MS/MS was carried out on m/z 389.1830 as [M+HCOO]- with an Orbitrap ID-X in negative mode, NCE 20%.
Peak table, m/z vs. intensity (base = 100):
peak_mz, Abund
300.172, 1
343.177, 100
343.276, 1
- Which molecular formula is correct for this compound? C18H24N4O3
- Annotate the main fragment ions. 343.177 C18H23N4O3-
- Inferred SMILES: CC1(c2cccc(NC(=O)CCC3CCNCC3)c2)NC(=O)NC1=O
